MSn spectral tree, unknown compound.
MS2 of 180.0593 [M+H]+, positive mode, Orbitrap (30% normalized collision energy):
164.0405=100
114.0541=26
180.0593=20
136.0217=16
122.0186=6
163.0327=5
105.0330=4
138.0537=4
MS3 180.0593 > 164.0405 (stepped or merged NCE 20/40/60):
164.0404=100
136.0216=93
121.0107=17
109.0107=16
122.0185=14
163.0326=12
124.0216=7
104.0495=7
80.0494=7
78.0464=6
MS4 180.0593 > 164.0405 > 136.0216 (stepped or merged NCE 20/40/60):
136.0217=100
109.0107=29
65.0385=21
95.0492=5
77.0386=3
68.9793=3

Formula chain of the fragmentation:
C8H10N3S+ -(H2N)-> C8H8N2S+ -(CH2N)-> C7H6NS+
{"formula": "C8H9N3S", "smiles": "Cn1c(=NN)sc2ccccc21", "name": "Besthorn's hydrazone"}
